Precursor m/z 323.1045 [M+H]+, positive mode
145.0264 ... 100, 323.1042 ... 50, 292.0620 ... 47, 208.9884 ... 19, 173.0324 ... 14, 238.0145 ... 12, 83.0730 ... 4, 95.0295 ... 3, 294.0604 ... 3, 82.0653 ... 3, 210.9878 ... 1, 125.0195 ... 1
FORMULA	C13H17F3N2O2S
GROUPS	secondary amine; sulfonamide; benzene ring; piperidine; trifluoromethyl
SMILES	CNC1CCCN(S(=O)(=O)c2cccc(C(F)(F)F)c2)C1
INSTRUMENT	Bruker timsTOF Pro 2
COLLISION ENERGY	stepped 20/40/60 eV
CCS	169.7
